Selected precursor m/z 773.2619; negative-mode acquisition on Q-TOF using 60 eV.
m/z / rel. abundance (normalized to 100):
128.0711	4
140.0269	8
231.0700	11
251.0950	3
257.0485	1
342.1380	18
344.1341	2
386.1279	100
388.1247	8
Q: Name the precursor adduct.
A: [2M-H]-
Q: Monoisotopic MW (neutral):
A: 387.1350
Q: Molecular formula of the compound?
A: C20H22ClN3O3
Q: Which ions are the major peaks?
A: 386.1279 C20H21ClN3O3-, 342.1380 C19H21ClN3O-, 231.0700 C13H12ClN2-, 128.0711 C6H10NO2-
Q: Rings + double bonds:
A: 11
Q: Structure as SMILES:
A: Cc1ccc(-n2ncc(C(=O)N3CCC(C(=O)O)CC3)c2C2CC2)cc1Cl
